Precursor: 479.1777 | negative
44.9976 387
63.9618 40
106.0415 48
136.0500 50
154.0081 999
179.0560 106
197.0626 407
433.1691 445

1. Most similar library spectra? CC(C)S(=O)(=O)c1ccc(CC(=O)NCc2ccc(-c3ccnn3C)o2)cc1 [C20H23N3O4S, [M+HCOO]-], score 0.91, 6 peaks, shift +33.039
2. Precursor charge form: [M+HCOO]-
3. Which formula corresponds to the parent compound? C21H27FN4O3S
4. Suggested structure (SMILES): CC(C)S(=O)(=O)c1ccc(CC(=O)NCC2CCN(c3ncc(F)cn3)CC2)cc1
5. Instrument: Orbitrap ID-X
6. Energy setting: merged NCE 15/20/30/60
